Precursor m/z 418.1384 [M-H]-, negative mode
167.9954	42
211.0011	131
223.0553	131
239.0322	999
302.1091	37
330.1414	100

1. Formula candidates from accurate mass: C14H20F3N9OS (-1.6 ppm), C19H25N5O2S2 (+1.7 ppm), C16H35ClNO3PS2 (-6.6 ppm); 161 CHNOPSFCl formulas within 10 ppm
2. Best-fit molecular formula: C19H25N5O2S2
3. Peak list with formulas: 239.0322 C10H11N2OS2-, 211.0011 C8H7N2OS2-
4. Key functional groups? amide; thioether; thiophene; pyrazole; pyrimidine
5. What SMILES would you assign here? CCn1c(SC(C)C(=O)Nc2ccnn2C(C)C)nc2sc(C)c(C)c2c1=O
6. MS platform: Bruker timsTOF Pro 2
7. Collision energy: 40 eV
8. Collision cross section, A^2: 208.0
